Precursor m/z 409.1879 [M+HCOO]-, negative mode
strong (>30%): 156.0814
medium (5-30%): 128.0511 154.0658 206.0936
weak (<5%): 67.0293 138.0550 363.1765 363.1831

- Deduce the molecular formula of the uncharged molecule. C21H24N4O2
- Fragment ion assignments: 206.0936 C10H12N3O2-; 156.0814 C11H10N-; 154.0658 C11H8N-; 138.0550 C7H8NO2-; 128.0511 C9H6N-
- Annotation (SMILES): C1(Cn2ccnc2)CC(O)C(NC(=O)C2(c3cccc(C#N)c3)CCC2)C1
- Any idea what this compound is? rac-1-(3-cyanophenyl)-N-[(1R,2R)-2-hydroxy-4-[(1H-imidazol-1-yl)methyl]cyclopentyl]cyclobutane-1-carboxamide
- Instrument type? Bruker timsTOF Pro 2
- Collision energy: 40 eV
- Collision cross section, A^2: 285.8
